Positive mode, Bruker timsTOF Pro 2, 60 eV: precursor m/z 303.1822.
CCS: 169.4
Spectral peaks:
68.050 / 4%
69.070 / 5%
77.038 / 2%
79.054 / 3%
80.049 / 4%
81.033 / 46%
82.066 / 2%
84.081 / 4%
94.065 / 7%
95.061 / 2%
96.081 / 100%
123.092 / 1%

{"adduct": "[M+H]+", "formula": "C16H22N4O2", "rdbe": "8", "smiles": "CN(Cc1ccco1)C(=O)CN1CCCC1Cn1cccn1"}
